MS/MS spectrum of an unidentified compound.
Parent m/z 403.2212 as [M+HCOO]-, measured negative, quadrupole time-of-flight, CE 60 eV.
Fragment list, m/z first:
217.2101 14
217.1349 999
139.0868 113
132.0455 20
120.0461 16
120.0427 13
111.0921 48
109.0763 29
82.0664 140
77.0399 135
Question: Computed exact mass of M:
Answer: 358.2256
Question: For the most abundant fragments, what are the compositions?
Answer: 217.1349 C13H17N2O-, 139.0868 C7H11N2O-, 111.0921 C6H11N2-, 82.0664 C5H8N-, 77.0399 C6H5-
Question: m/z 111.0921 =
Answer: C6H11N2-
Question: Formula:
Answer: C21H30N2O3
Question: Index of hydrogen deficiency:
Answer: 8
Question: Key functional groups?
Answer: amide, benzene ring, piperidine
Question: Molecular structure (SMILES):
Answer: O=C(NCC1CCCN(C(=O)CCC2CCOCC2)C1)c1ccccc1
